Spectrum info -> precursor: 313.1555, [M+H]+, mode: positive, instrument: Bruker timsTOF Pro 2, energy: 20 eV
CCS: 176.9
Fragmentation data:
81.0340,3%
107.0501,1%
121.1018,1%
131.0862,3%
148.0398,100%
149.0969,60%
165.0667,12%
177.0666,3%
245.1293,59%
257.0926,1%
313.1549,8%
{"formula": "C18H20N2O3", "smiles": "C1CN(C(=O)c2ccc(C(N)=O)cc2)C(c2ccco2)CC1C"}
